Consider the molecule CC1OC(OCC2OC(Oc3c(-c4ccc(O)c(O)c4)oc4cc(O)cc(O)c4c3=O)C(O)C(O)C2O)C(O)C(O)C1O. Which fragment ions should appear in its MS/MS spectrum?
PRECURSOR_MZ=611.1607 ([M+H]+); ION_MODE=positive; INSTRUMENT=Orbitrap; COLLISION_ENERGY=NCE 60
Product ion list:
# INTENSE [above 30% of base peak]
303.0504 [C15H11O7+]
# MODERATE [5-30%]
71.0488 [C4H7O+] 85.0280 [C4H5O2+] 153.0180 [C7H5O4+] 229.0496 257.0446 [C14H9O5+]
# FAINT [below 5%]
57.0333 [C3H5O+] 69.0332 [C4H5O+] 97.0281 [C5H5O2+] 137.0231 [C7H5O3+] 165.0181 [C8H5O4+] 285.0400 [C15H9O6+]
